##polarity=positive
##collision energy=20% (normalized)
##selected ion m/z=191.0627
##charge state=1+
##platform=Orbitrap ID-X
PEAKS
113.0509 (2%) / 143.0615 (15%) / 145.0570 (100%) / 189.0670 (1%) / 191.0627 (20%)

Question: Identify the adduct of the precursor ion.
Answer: [M+H]+
Question: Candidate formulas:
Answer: C7H8F2N2O2 (+0.2 ppm), C8H12FO2P (-2.5 ppm), C12H11Cl (+2.6 ppm), C9H12ClFO (-3.4 ppm)
Question: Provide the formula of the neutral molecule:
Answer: C7H8F2N2O2
Question: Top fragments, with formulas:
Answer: 145.0570 C6H7F2N2+, 143.0615 C6H8FN2O+
Question: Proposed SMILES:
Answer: Cc1cc(C(F)F)n(CC(=O)O)n1
